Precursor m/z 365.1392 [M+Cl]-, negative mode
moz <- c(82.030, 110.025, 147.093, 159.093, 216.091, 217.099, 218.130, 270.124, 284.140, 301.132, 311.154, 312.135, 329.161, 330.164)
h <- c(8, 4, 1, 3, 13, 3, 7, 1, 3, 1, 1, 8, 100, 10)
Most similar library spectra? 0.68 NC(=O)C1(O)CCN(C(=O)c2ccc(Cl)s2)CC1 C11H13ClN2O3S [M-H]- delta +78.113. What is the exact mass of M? 330.1692. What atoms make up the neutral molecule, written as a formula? C17H22N4O3. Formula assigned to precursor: C17H22ClN4O3-. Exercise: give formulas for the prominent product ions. 329.161 C17H21N4O3-; 312.135 C17H18N3O3-; 284.140 C16H18N3O2-; 218.130 C12H16N3O-; 159.093 C10H11N2-; 110.025 C5H4NO2-; 82.030 C4H4NO-. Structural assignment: NC(=O)C1CCCN1Cc1cccc(NC(=O)C2CCC(=O)N2)c1. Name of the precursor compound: 1-({3-[(2R)-5-oxopyrrolidine-2-amido]phenyl}methyl)pyrrolidine-2-carboxamide. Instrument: Bruker timsTOF Pro 2. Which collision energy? 40 eV. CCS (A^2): 188.9.
